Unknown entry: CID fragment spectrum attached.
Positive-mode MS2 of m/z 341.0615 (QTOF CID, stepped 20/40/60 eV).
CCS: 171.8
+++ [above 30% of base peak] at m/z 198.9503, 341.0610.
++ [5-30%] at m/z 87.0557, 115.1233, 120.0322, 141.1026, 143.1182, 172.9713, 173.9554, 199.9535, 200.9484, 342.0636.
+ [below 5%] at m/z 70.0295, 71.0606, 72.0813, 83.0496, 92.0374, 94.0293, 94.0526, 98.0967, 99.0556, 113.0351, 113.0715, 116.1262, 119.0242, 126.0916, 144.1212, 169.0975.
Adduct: [M+H]+
Formula: C13H17BrN4O2
Smiles: CC(C)C1C(=O)NCCN1C(=O)Nc1ccncc1Br
